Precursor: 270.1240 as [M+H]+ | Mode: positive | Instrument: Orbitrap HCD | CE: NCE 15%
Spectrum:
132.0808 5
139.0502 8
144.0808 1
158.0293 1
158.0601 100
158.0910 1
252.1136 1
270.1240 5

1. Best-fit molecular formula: C15H15N3O2
2. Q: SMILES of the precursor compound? Cc1ccc2[nH]c(C(=O)NCc3cc(C)on3)cc2c1
